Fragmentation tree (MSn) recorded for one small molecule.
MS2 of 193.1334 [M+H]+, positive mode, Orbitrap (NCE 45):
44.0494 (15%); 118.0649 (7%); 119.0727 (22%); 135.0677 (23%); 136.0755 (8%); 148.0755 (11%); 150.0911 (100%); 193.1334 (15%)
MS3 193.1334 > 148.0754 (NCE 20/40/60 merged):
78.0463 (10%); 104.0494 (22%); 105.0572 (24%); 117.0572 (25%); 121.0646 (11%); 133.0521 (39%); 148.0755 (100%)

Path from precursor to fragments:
C11H17N2O+ -(C2H7N)-> C9H10NO+
FORMULA: C11H16N2O
SMILES: c1c(OC)cccc1N1CCNCC1
NAME: 1-(3-Methoxyphenyl)piperazine
